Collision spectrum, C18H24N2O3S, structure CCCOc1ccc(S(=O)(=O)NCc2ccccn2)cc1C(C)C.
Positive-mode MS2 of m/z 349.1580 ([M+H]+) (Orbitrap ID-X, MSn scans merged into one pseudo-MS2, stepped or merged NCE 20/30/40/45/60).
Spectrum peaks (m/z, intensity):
51.0229 15; 55.0178 14; 65.0385 34; 77.0385 18 = C6H5+; 79.0541 15; 91.0542 32 = C7H7+;
92.0494 21 = C6H6N+; 95.0491 11; 107.0491 33; 107.0602 13 = C6H7N2+; 107.0854 15 = C8H11+; 110.0600 45;
135.0440 26; 135.0804 73 = C9H11O+; 151.0753 25; 171.0223 50 = C6H7N2O2S+; 195.1381 11; 205.1337 20;
241.0894 25 = C12H17O3S+; 349.1575 100 = C18H25N2O3S+
